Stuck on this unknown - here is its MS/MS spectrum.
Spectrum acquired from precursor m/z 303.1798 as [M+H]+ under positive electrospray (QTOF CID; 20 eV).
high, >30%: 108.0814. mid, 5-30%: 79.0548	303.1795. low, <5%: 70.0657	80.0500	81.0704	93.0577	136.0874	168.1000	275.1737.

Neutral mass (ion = [M+H]+): 303.1798 - 1.0073 = 302.1725 Da.
Accurate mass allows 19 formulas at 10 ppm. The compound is C14H21F3N4 (+2.3 ppm, 5 rings plus double bonds).
Main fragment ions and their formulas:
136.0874 C7H10N3+, loss of C7H12F3N
108.0814 C7H10N+, loss of C7H12F3N3
79.0548 C6H7+, loss of C8H15F3N4
Fragment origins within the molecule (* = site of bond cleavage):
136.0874 *Cc1cn(C2CCC2)nn1
108.0814 *CN1CCCCCC1*
Everything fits 1-[(1-cyclobutyl-1H-1,2,3-triazol-4-yl)methyl]-2-(trifluoromethyl)azepane, C14H21F3N4, SMILES FC(F)(F)C1CCCCCN1Cc1cn(C2CCC2)nn1.
